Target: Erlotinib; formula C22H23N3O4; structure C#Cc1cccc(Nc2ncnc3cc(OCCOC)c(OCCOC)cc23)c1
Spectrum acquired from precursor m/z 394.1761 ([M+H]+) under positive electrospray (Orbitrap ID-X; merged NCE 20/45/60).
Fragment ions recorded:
[
278.0929:100.0%
394.1777:49.1%
336.1348:13.4%
276.0772:12.0%
59.0491:9.2%
250.0978:8.4%
304.1086:8.0%
277.0852:4.2%
118.0651:3.2%
161.0347:2.9%
248.0823:2.9%
260.0822:2.8%
292.1088:2.8%
206.0604:2.6%
136.0393:2.2%
205.0763:2.1%
]
